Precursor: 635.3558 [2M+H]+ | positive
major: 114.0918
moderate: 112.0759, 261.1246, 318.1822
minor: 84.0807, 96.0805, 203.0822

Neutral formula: C17H23N3O3. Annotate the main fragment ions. 318.1822 C17H24N3O3+; 114.0918 C6H12NO+; 112.0759 C6H10NO+. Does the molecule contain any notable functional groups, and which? amide, tertiary amine, benzene ring, morpholine. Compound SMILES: CC1CN(CC(=O)Nc2cccc(C(=O)NC3CC3)c2)CCO1. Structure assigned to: N-cyclopropyl-3-[2-(2-methylmorpholin-4-yl)acetamido]benzamide. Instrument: Bruker timsTOF Pro 2. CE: 60 eV. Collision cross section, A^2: 253.4.
